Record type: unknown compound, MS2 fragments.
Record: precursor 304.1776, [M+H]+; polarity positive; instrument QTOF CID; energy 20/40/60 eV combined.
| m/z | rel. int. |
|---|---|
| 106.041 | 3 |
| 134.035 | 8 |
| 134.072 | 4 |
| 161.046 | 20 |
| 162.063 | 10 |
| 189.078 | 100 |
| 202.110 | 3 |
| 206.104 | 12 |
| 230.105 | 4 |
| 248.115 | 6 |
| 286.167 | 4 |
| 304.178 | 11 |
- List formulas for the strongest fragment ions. 248.115 C11H14N5O2+; 206.104 C9H12N5O+; 189.078 C9H9N4O+; 161.046 C7H5N4O+; 134.035 C6H4N3O+
- Composition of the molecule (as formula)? C15H21N5O2
- Identify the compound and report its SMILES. CCn1cc(-c2n[nH]cc2C(=O)NC2COC(C)(C)C2)cn1
